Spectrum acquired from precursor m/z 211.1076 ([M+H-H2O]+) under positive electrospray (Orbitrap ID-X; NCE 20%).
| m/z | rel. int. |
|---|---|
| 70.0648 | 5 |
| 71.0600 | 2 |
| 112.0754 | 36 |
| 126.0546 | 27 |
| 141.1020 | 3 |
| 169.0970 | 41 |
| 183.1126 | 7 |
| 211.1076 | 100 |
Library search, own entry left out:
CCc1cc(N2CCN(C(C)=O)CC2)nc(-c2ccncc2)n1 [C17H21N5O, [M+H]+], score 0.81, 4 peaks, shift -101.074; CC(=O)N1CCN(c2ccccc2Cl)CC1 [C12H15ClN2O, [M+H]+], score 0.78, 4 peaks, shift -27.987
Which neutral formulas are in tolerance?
C8H18F2N2OS (+0.4 ppm), C10H16N2O4 (-0.5 ppm), C5H17ClN6O2 (+3.2 ppm)
Formula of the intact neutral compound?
C10H16N2O4
Q: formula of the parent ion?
C10H15N2O3+
Which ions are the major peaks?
183.1126 C9H15N2O2+, 169.0970 C8H13N2O2+, 126.0546 C6H8NO2+, 112.0754 C6H10NO+, 70.0648 C4H8N+
Detected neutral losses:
CO (carbon monoxide) to 183.1126, C2H2O (ketene) to 169.0970
Anyone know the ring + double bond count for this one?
4
Identify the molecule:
4-(4-acetylpiperazin-1-yl)-4-oxobutanoic acid
Deduced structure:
CC(=O)N1CCN(C(=O)CCC(=O)O)CC1
